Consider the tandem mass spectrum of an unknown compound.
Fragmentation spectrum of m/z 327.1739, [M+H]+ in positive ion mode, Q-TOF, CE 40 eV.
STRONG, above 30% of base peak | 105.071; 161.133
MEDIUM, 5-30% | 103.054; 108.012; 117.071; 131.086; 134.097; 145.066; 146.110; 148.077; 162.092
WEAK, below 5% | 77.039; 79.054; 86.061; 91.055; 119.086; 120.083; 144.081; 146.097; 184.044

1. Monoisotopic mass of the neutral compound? 326.1664
2. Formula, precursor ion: C16H27N2O3S+
3. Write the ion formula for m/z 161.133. C12H17+
4. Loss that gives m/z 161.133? C4H10N2O3S
5. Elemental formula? C16H26N2O3S
6. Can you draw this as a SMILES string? C(Cc1ccc(C(C)(C)C)cc1)NC(=O)CS(=O)(=O)N(C)C
7. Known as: N-[2-(4-tert-butylphenyl)ethyl]-2-(dimethylsulfamoyl)acetamide
